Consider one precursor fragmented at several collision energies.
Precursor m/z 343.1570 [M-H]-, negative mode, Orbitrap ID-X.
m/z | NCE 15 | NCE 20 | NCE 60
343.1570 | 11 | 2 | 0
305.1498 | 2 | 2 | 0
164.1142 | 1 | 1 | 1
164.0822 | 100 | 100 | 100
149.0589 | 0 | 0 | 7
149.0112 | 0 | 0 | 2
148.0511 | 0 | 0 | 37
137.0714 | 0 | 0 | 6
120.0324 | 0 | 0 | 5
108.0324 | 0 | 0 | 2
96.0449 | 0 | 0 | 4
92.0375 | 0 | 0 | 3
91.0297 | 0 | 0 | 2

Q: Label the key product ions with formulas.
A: 164.0822 C8H10N3O-; 148.0511 C7H6N3O-
Q: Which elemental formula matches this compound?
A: C18H21FN4O2
Q: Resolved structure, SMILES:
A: Cc1cc(F)ccc1C(C)NC(=O)Nc1ccc(C(=O)N(C)C)cn1
